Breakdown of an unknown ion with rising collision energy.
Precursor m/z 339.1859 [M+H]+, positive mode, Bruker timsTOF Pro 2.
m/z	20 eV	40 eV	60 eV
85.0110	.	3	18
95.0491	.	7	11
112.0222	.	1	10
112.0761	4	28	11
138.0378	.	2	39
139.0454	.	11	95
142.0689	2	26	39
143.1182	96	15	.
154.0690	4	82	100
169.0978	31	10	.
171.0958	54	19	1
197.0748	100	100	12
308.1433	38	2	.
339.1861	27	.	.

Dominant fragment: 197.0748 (C9H13N2OS+) at low energy, 154.0690 (C8H12NS+) at high energy.
{"formula": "C16H26N4O2S", "smiles": "CNC(=O)C1CCCC1NC(=O)NCCc1csc(C(C)C)n1", "name": "N-methyl-2-[({2-[2-(propan-2-yl)-1,3-thiazol-4-yl]ethyl}carbamoyl)amino]cyclopentane-1-carboxamide"}
